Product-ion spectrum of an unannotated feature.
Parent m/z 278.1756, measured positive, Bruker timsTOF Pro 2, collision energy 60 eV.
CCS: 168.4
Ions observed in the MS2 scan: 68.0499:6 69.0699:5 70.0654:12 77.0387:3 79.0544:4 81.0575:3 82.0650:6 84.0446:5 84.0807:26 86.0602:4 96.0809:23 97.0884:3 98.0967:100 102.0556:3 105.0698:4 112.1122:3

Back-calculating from [M+H]+, 278.1756 - 1.0073 yields a neutral mass of 277.1683 Da.
Formula: C16H23NO3, +1.9 ppm, RDBE 6 (one of 8 candidates at 10 ppm).
Candidate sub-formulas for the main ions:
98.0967 C6H12N+, loss of C10H12O3
96.0809 C6H10N+, loss of C10H14O3
84.0807 C5H10N+, loss of C11H14O3; tetrahydropyridinium (piperidine type)
70.0654 C4H8N+, loss of C12H16O3
68.0499 C4H6N+, loss of C12H18O3
Assign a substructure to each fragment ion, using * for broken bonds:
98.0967 *CN1CCC(*)CC1
96.0809 *CN1CCC(*)CC1
84.0807 *C1CCN(*)CC1
The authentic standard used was 3-[4-(2,6-dimethylphenoxy)piperidin-1-yl]propanoic acid, C16H23NO3, SMILES Cc1cccc(C)c1OC1CCN(CCC(=O)O)CC1.
